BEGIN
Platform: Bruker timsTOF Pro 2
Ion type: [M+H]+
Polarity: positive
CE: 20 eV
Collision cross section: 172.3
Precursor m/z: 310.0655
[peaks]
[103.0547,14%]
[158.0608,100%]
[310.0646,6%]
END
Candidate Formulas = C16H11N3O2S (+3.3 ppm), C11H12ClN7S (+6.1 ppm), C13H12F5NS (-9.2 ppm), C12H15Cl2F2N3 (-9.3 ppm), C21H11NS (-9.7 ppm); 66 CHNOPSFCl formulas within 10 ppm
Formula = C16H11N3O2S
Smiles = O=c1c2sccc2ncn1Cc1ncc(-c2ccccc2)o1
